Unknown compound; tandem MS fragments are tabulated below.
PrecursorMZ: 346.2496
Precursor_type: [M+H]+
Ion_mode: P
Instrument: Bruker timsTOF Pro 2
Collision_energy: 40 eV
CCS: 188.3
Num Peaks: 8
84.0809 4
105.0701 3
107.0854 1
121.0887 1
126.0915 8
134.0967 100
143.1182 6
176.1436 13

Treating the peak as [M+H]+ leaves a neutral of 346.2496 - 1.0073 = 345.2423 Da.
10 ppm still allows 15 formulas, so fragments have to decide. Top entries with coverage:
C20H31N3O2 +2.0 ppm, 100%
C13H28FN9O +6.5 ppm, 100%
C25H31N -9.6 ppm, 90%
C16H27N9 +9.8 ppm, 90%
Coverage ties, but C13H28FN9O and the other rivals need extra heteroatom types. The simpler C20H31N3O2 is right (+2.0 ppm; RDBE 7).
Proposed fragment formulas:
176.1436 C12H18N+, loss of C8H14N2O2
143.1182 C7H15N2O+, loss of C13H17NO
134.0967 C9H12N+, loss of C11H20N2O2
126.0915 C7H12NO+, loss of C13H20N2O
84.0809 C5H10N+, loss of C15H22N2O2; tetrahydropyridinium (piperidine type)
Fragmentation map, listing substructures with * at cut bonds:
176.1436 *CN(c1cc(C)ccc1C)C(C)C
143.1182 *NC1CCN(C(C)=O)CC1
134.0967 *CN(*)c1cc(C)ccc1C
126.0915 *C1CCN(C(C)=O)CC1
We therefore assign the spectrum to C1CN(C(C)=O)CCC1NC(=O)CN(c1cc(C)ccc1C)C(C)C, a compound of formula C20H31N3O2.
